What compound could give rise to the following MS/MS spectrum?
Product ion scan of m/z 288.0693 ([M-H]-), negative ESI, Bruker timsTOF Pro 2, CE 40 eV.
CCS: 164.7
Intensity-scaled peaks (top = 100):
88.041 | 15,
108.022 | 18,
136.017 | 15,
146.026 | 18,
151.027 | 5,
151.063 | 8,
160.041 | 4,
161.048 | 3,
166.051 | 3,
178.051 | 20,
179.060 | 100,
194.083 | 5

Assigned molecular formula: C12H13F2NO5
Report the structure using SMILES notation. COc1cccc(C(=O)NC(C)C(=O)O)c1OC(F)F
